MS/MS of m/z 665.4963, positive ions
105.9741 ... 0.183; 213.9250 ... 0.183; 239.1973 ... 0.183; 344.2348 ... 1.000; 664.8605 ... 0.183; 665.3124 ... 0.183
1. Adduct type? [2M+Na]+
2. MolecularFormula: C17H31N5O
3. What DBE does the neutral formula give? 5
4. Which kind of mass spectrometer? Bruker timsTOF Pro 2
5. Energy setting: 60 eV
6. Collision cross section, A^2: 255.5
